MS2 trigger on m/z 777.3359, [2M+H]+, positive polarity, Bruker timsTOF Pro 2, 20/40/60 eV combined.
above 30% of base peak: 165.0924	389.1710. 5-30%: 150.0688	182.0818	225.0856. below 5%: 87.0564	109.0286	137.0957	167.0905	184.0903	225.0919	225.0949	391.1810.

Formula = C20H24N2O6
Precursor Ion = C40H49N4O12+
Fragments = 389.1710 C20H25N2O6+; 225.0856 C10H13N2O4+; 182.0818 C9H12NO3+; 165.0924 C10H13O2+
Smiles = c1(C(C)NC(=O)NCCOc2ccc3c(c2)OCO3)cc(OC)ccc1OC
